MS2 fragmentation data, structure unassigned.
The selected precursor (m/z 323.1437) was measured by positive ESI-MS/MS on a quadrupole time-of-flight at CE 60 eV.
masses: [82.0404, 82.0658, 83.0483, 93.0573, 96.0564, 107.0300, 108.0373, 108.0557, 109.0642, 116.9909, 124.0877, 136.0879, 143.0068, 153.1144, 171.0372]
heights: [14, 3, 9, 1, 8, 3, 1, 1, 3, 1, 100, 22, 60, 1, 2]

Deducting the [M+H]+ adduct from the precursor gives 323.1437 - 1.0073 = 322.1364 Da.
Formula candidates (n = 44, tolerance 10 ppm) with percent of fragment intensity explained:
C16H20ClFN4 +1.2 ppm, 98%
C12H21F2N4O2P -1.8 ppm, 98%
C9H22N8OS2 +1.9 ppm, 97%
C13H21ClF2N4O -2.4 ppm, 97%
No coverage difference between C16H20ClFN4 and C12H21F2N4O2P was observed; formula = C16H20ClFN4 (+1.2 ppm, RDBE 8).
The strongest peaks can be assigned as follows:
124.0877 C6H10N3+, loss of C10H11ClFN
109.0642 C5H7N3+, loss of C11H14ClFN
96.0564 C4H6N3+, loss of C12H15ClFN
83.0483 C3H5N3+, loss of C13H16ClFN
82.0404 C3H4N3+, loss of C13H17ClFN
The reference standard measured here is [2-(3-chloro-2-fluorophenyl)propan-2-yl]({5H,6H,7H,8H-[1,2,4]triazolo[4,3-a]pyridin-3-yl}methyl)amine, C16H20ClFN4, CC(C)(NCc1nnc2n1CCCC2)c1cccc(Cl)c1F.
Isomeric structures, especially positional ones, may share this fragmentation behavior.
